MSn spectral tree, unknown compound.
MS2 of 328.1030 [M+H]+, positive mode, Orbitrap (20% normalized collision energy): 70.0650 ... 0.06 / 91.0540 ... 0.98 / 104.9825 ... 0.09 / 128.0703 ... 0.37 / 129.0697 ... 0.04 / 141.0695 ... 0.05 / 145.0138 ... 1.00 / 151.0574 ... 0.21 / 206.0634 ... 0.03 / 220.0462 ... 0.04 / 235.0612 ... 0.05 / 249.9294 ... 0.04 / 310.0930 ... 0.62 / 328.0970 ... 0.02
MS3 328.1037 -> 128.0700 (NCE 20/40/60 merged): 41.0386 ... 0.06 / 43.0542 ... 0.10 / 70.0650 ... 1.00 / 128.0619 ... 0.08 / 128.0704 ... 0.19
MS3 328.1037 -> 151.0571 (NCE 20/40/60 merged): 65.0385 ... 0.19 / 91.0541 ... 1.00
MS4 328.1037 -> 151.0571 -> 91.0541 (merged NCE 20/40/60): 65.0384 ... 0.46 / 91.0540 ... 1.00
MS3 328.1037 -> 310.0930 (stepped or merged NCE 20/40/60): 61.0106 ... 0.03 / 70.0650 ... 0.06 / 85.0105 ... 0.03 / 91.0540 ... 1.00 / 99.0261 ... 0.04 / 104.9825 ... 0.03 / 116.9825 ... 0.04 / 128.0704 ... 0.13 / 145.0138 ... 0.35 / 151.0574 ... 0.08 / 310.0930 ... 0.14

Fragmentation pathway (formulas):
C15H22NO3S2+ -(C9H12OS2)-> C6H10NO2+
C15H22NO3S2+ -(H2O)-> C15H20NO2S2+
- What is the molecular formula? C15H21NO3S2
- Identify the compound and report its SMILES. O=C(COCc1ccccc1)NCC1(O)CSCCSC1
